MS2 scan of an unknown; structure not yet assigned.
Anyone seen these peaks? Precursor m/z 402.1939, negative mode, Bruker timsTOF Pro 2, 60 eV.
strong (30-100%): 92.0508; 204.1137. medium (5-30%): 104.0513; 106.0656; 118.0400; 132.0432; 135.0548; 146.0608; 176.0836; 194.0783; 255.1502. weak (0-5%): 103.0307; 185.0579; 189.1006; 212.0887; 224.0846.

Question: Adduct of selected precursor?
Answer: [M-H]-
Question: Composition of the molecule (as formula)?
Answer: C23H25N5O2
Question: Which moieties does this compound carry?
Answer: amide; tertiary amine; benzene ring; pyridine; pyrrolidine
Question: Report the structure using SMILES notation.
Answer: O=C(CCN1CC2CCCC2(c2nc(-c3cccnc3)no2)C1)Nc1ccccc1
